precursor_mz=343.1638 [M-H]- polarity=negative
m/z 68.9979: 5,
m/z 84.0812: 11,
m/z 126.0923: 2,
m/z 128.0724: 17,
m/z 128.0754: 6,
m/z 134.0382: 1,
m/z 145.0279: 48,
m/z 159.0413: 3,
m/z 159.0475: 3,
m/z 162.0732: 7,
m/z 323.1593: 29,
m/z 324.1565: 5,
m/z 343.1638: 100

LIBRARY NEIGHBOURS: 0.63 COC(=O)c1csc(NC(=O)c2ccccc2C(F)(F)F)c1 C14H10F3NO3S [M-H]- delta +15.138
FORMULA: C17H23F3N2O2
SMILES: O=C(O)CCCN1CCCN(Cc2ccc(C(F)(F)F)cc2)CC1
INSTRUMENT: Bruker timsTOF Pro 2
COLLISION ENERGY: 40 eV
CCS: 179.9
